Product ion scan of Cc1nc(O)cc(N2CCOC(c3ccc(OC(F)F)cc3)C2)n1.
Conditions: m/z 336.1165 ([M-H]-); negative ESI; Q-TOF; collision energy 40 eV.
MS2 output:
# S over 30%
125.0362, 150.0665 [C7H8N3O-], 164.0833 [C8H10N3O-]
# M 5 to 30%
134.0371, 138.0675 [C6H8N3O-], 148.0507 [C7H6N3O-], 185.0426 [C9H7F2O2-], 249.0881
CCS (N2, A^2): 185.0
